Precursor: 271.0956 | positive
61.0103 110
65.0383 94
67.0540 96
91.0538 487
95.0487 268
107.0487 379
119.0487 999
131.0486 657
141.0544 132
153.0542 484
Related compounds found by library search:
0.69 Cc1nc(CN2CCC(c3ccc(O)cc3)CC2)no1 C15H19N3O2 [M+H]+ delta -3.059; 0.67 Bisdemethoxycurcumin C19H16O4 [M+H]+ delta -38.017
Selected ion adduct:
[M+H-H2O]+
If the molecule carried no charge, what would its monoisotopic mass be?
288.0998
Anyone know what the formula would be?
C16H16O5
Peak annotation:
153.0542 C8H9O3+, 131.0486 C9H7O+, 119.0487 C8H7O+, 107.0487 C7H7O+, 91.0538 C7H7+
Name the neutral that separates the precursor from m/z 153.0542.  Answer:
C8H6O
Any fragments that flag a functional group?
107.0487 = hydroxybenzyl; 91.0538 = benzyl/tropylium
Is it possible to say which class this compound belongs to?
Phenylpropanoids and polyketides > Linear 1,3-diarylpropanoids
Metabolite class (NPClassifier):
Shikimates and Phenylpropanoids > Flavonoids > Chalcones
Compound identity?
Loureirin D
In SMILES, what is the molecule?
COc1cc(O)cc(O)c1CCC(=O)c1ccc(O)cc1
Name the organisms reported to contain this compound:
Dracaena cochinchinensis
Instrument:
Orbitrap ID-X
CE:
NCE 60%
